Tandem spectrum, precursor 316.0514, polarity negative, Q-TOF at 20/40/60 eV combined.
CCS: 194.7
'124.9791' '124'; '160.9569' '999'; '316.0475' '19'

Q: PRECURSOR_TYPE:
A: [M-H]-
Q: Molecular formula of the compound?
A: C14H17Cl2NO3
Q: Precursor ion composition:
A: C14H16Cl2NO3-
Q: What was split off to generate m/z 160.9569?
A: C8H13NO2
Q: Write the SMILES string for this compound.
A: O=C(O)CCN1CCCC(Oc2ccc(Cl)c(Cl)c2)C1
